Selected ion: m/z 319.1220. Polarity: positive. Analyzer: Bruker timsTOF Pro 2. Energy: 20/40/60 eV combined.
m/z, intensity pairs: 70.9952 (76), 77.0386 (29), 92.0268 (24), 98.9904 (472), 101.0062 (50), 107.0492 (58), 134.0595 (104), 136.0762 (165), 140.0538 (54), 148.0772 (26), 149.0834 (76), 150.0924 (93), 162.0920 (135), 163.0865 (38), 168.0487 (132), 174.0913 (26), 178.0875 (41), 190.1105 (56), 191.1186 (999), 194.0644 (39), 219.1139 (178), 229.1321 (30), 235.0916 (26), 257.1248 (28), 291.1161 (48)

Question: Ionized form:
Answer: [M+H]+
Question: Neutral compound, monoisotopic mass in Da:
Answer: 318.1150
Question: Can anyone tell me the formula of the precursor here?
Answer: C15H19N4O2S+
Question: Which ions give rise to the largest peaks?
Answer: 219.1139 C12H15N2O2+, 191.1186 C11H15N2O+, 136.0762 C8H10NO+
Question: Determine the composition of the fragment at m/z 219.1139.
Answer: C12H15N2O2+
Question: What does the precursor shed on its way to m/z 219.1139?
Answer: C3H4N2S
Question: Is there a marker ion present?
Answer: 77.0386 = phenyl
Question: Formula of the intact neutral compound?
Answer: C15H18N4O2S
Question: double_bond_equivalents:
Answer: 9
Question: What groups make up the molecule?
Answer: amide, methoxy, aniline nitrogen, benzene ring, piperazine
Question: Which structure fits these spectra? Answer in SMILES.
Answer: COc1cccc(N2CCN(C(=O)c3snnc3C)CC2)c1
